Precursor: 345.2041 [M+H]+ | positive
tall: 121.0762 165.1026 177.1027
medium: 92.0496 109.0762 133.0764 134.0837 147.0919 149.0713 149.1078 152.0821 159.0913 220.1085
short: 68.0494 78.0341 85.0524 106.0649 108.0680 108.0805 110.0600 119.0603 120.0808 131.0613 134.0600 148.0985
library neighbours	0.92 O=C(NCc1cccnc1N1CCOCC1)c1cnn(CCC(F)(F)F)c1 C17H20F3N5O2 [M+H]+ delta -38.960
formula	C17H24N6O2
fragments	177.1027 C10H13N2O+; 165.1026 C9H13N2O+; 152.0821 C7H10N3O+; 149.0713 C8H9N2O+; 121.0762 C7H9N2+
smiles	C(CNC(=O)NCc1cccnc1N1CCOCC1)c1cnn(C)c1
instrument	Bruker timsTOF Pro 2
collision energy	40 eV
ccs	175.6
